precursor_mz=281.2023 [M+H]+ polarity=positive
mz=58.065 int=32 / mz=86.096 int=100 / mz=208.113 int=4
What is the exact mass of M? 280.1939
Formula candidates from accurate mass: C16H25FN2O (-0.2 ppm), C18H29Cl (-2.7 ppm), C19H24N2 (+3.8 ppm), C13H26F2N2O2 (-4.3 ppm)
Molecular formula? C19H24N2
Which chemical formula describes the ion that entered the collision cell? C19H25N2+
Main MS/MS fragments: 208.113 C15H14N+; 86.096 C5H12N+; 58.065 C3H8N+
Molecule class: Organoheterocyclic compounds > Benzazepines > Dibenzazepines
Which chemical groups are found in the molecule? tertiary amine, aniline nitrogen, benzene ring
Name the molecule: imipramine
Enter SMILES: CN(C)CCCN1c2ccccc2CCc2ccccc21
Which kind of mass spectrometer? Orbitrap ID-X
Which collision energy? NCE 30
